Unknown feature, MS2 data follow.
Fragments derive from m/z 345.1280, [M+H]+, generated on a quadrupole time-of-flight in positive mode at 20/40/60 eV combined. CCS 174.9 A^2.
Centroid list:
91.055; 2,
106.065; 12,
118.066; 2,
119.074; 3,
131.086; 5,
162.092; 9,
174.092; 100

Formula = C18H20N2O3S
Groups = amide; lactam; thioether; benzene ring; furan
Smiles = Cc1occc1SCC(=O)NCc1ccc(N2CCCC2=O)cc1
